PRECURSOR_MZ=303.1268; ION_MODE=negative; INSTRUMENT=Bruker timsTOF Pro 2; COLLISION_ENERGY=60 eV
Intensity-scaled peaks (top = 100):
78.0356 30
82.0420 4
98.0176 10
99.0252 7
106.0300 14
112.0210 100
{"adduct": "[M-H]-", "neutral_mass": "304.1336", "candidate_formulas": "C15H17FN4O2 (+1.7 ppm), C11H22F2O7 (+2.4 ppm), C18H24S2 (+7.0 ppm), C8H22F2N6S2 (+8.3 ppm); 35 CHNOPSFCl formulas within 10 ppm", "formula": "C15H17FN4O2", "fragments": "112.0210 C5H3FNO-, 106.0300 C6H4NO-", "smiles": "c1cnn(C2CCCC2)c1NC(=O)Cn1cc(F)ccc1=O"}
